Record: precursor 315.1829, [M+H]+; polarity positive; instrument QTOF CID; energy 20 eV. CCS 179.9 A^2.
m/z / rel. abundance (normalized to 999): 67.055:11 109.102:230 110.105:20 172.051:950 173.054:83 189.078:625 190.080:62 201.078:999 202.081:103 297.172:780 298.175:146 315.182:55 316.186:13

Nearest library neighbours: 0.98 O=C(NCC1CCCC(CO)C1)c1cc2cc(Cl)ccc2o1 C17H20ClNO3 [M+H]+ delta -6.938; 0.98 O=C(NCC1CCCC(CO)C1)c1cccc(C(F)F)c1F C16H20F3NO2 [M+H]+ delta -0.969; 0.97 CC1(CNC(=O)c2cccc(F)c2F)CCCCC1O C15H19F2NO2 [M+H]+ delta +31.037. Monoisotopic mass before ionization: 314.1743. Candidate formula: C17H22N4O2. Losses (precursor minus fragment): H2O (water) to 297.172. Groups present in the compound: amide, alcohol, benzene ring. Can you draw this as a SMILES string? CC1(CNC(=O)c2cnn(-c3ccccc3)n2)CCCCC1O.
